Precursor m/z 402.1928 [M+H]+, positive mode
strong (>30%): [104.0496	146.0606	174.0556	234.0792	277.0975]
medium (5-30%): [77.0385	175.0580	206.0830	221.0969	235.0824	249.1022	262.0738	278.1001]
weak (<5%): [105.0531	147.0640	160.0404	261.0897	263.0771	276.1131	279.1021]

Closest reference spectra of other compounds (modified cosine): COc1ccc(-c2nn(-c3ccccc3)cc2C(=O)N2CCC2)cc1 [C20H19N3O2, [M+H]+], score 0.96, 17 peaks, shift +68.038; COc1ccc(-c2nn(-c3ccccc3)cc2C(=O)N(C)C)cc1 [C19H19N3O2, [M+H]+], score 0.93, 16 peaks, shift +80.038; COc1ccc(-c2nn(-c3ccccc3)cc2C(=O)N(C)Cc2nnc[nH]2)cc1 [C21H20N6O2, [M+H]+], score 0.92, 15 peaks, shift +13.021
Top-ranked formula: C23H23N5O2
Telltale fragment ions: 77.0385 = phenyl
Annotated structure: COc1ccc(-c2nn(-c3ccccc3)cc2C(=O)NCCCn2ccnc2)cc1
MS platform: Bruker timsTOF Pro 2
Energy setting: 60 eV
Collision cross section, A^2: 204.8
